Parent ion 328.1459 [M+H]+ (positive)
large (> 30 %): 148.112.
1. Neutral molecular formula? C18H18FN3O2
2. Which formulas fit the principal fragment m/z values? 148.112 C10H14N+
3. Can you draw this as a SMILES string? NC(=O)c1cc(NC(=O)NC2(Cc3ccccc3)CC2)ccc1F
4. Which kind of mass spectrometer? Orbitrap ID-X
5. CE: 15% (normalized)
